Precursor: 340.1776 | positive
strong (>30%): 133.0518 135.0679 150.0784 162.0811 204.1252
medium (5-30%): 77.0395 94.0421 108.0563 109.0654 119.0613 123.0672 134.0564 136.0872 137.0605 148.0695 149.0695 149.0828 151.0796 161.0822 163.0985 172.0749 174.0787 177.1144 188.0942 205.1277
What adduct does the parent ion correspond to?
[M+H]+
State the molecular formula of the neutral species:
C18H21N5O2
Fragment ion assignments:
204.1252 C10H14N5+, 174.0787 C8H8N5+, 150.0784 C6H8N5+, 135.0679 C6H7N4+, 133.0518 C6H5N4+
Which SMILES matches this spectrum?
COc1ccc2c(c1)OC(C)(C)CN(c1ncnc3c1cnn3C)C2
Instrument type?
Bruker timsTOF Pro 2
CE:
60 eV
Collision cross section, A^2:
180.2
